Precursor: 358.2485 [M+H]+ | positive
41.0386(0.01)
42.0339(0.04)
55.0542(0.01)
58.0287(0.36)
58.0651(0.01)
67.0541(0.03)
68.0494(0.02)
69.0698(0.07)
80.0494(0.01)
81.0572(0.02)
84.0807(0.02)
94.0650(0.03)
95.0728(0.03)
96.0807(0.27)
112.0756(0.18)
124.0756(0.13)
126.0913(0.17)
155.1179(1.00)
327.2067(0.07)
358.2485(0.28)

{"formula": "C21H31N3O2", "precursor_ion": "C21H32N3O2+", "smiles": "CNC(=O)C1CCN(CC(=O)N2CCC(Cc3ccccc3)CC2)CC1", "instrument": "Orbitrap ID-X, MSn scans merged into one pseudo-MS2", "collision_energy": "NCE 20/30/40/60 merged"}
